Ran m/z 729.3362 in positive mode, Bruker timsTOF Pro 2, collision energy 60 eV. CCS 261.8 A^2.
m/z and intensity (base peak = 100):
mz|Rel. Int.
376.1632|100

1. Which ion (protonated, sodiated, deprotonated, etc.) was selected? [2M+Na]+
2. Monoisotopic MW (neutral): 353.1739
3. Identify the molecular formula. C20H23N3O3
4. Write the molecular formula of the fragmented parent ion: C40H46N6NaO6+
5. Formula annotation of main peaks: 376.1632 C20H23N3NaO3+
